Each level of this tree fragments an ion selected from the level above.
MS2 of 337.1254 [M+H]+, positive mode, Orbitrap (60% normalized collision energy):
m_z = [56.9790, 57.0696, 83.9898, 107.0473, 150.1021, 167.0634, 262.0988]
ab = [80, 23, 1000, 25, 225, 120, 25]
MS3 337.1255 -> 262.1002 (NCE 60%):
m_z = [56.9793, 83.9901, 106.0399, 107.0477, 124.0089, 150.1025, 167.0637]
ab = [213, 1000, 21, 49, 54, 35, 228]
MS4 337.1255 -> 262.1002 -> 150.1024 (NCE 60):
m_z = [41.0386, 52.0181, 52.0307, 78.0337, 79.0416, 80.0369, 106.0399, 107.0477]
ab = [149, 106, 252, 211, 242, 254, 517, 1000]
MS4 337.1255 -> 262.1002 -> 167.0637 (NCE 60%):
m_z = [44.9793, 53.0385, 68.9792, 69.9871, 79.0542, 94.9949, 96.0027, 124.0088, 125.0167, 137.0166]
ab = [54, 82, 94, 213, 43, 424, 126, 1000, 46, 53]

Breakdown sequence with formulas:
C14H21N6S2+ -(C3H7S)-> C11H14N6S+
FORMULA: C14H20N6S2
SMILES: CC(C)Cc1cc(-c2nn3c(CSC(C)C)nnc3s2)n[nH]1
